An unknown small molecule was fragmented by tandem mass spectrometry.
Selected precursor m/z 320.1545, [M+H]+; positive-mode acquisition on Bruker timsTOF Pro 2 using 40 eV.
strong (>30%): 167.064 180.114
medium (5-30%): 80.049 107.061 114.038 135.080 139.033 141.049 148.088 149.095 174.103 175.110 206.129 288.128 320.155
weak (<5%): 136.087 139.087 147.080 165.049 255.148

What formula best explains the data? C15H21N5OS. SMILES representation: COCc1nc(C)cc(N2CCN(c3nc(C)cs3)CC2)n1.
